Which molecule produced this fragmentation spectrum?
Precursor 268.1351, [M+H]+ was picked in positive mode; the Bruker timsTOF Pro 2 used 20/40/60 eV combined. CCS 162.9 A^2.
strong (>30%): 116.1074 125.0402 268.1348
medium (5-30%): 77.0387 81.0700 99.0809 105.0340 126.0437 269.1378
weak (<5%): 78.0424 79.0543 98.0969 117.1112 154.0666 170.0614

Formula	C14H18FNO3
Groups	amide, phenol, benzene ring, aryl fluoride
Smiles	C1COCC(CNC(=O)Cc2ccc(O)c(F)c2)C1
